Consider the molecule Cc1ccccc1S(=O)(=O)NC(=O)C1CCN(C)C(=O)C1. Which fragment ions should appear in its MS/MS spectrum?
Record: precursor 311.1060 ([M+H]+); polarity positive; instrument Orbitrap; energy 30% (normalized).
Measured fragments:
44.049:8 84.080:3 91.054:6 109.064:6 112.075:24 122.060:6 139.086:17 140.070:100
